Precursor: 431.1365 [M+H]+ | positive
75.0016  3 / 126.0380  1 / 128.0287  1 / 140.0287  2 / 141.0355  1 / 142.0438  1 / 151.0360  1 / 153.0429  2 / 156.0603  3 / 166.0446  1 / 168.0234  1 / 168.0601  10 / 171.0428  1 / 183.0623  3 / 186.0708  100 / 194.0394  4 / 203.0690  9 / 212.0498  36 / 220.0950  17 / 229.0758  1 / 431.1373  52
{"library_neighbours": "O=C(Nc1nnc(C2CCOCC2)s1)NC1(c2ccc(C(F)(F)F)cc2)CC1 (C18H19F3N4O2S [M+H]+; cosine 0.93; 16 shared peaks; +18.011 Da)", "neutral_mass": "430.1286", "formula": "C18H21F3N4O3S", "smiles": "c1(NC(=O)NC(COC)c2cccc(C(F)(F)F)c2)nnc(C2CCOCC2)s1", "instrument": "Bruker timsTOF Pro 2", "collision_energy": "20/40/60 eV combined", "ccs": "203.7"}
